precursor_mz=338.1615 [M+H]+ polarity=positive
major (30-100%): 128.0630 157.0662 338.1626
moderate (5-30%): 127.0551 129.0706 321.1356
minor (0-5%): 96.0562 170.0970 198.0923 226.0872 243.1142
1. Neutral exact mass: 337.1539
2. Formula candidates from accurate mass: C18H19N5O2 (+1.0 ppm), C11H24FN7S2 (+7.0 ppm), C16H18F3N5 (+8.3 ppm); 38 CHNOPSFCl formulas within 10 ppm
3. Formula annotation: C18H19N5O2
4. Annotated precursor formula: C18H20N5O2+
5. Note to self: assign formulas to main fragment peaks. 157.0662 C11H9O+, 129.0706 C10H9+, 128.0630 C10H8+
6. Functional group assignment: amide; benzene ring
7. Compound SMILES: c12cc(C(=O)N3Cc4nnc(C)n4CC3C(N)=O)ccc1C=CCC2
8. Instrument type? Bruker timsTOF Pro 2
9. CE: stepped 20/40/60 eV
10. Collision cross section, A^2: 185.2
